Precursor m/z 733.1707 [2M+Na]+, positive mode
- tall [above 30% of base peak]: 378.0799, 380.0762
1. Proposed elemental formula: C16H16ClF2N3O2
2. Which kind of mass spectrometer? Bruker timsTOF Pro 2
3. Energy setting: stepped 20/40/60 eV
4. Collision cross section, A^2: 248.9
